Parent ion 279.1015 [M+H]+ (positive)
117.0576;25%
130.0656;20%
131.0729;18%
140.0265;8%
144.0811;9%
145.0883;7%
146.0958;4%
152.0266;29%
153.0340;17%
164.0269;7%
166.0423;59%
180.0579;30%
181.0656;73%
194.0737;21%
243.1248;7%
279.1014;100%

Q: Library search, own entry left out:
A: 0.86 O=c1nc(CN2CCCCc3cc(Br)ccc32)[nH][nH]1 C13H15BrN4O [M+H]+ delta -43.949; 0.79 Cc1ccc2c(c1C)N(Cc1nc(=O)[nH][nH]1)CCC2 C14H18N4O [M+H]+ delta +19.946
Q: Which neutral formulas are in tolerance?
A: C10H15F5O3 (+0.3 ppm), C13H15ClN4O (+2.8 ppm), C13H23ClS2 (+4.5 ppm), C8H15FN6O2S (-6.8 ppm), C10H18F4O2S (-7.7 ppm); 34 CHNOPSFCl formulas within 10 ppm
Q: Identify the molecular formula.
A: C13H15ClN4O
Q: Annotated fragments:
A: 180.0579 C10H11ClN+; 166.0423 C9H9ClN+; 152.0266 C8H7ClN+
Q: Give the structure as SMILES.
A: c1(Cl)cccc2c1CCCCN2Cc1nc(=O)[nH][nH]1
Q: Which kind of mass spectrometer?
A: Bruker timsTOF Pro 2
Q: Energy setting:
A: stepped 20/40/60 eV
Q: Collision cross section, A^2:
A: 160.9
